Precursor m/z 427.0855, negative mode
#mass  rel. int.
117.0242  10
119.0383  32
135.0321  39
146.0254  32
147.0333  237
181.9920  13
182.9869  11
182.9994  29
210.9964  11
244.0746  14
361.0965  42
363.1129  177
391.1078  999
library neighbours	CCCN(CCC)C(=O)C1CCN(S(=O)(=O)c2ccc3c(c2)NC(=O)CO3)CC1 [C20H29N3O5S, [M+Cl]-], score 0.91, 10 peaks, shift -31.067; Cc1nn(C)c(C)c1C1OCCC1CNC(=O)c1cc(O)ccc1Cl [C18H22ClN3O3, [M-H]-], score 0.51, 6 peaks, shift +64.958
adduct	[M+Cl]-
candidate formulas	C17H26ClO6P (+1.4 ppm), C17H20N4O5S (+1.7 ppm), C13H27F2N2O3PS2 (-2.0 ppm), C15H25N2O6PS (-2.5 ppm); 162 CHNOPSFCl formulas within 10 ppm
formula	C17H20N4O5S
fragments	391.1078 C17H19N4O5S-; 363.1129 C16H19N4O4S-; 361.0965 C16H17N4O4S-; 146.0254 C8H4NO2-
smiles	CCn1cc(C2CN(S(=O)(=O)c3ccc4c(c3)NC(=O)CO4)CCO2)cn1
instrument	Bruker timsTOF Pro 2
collision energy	stepped 20/40/60 eV
ccs	269.7
